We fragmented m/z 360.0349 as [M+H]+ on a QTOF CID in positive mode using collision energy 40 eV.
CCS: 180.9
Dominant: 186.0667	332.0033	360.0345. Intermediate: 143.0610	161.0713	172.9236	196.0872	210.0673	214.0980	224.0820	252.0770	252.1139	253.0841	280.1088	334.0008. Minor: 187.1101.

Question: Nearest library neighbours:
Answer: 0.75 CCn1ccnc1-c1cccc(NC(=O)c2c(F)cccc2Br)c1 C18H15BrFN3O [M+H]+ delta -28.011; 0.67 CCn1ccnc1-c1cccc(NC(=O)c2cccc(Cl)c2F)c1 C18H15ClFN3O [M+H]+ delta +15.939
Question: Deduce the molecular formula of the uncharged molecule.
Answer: C16H14BrN3O2
Question: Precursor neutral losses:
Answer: C2H4 (ethylene) to 332.0033
Question: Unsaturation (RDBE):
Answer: 11
Question: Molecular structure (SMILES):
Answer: CCn1ccnc1-c1cccc(NC(=O)c2ccc(Br)o2)c1
